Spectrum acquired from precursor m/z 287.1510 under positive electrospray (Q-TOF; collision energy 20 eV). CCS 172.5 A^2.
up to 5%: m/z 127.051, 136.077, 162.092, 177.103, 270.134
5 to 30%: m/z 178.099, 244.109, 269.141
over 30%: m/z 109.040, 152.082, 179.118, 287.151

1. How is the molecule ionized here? [M+H]+
2. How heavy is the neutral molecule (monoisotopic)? 286.1430
3. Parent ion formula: C15H19N4O2+
4. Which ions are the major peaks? 269.141 C15H17N4O+; 244.109 C13H14N3O2+; 179.118 C10H15N2O+; 178.099 C9H12N3O+; 152.082 C7H10N3O+; 136.077 C8H10NO+; 109.040 C5H5N2O+
5. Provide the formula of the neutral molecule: C15H18N4O2
6. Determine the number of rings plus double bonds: 9
7. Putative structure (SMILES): Cc1nc(C(=O)N2CCN(c3cccc(O)c3)CC2)c[nH]1
